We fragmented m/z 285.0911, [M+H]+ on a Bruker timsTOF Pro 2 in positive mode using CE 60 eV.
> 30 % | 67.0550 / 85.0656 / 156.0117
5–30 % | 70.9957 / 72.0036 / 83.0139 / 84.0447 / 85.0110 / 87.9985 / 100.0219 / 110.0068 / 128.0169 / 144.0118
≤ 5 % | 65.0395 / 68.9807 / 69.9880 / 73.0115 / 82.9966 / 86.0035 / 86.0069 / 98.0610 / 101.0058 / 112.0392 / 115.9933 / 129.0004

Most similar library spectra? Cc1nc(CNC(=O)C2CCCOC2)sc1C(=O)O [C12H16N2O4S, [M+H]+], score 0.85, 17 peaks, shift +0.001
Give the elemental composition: C12H16N2O4S
Interpreted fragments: 156.0117 C6H6NO2S+; 85.0656 C5H9O+; 67.0550 C5H7+
SMILES: Cc1nc(CNC(=O)C2CCCCO2)sc1C(=O)O
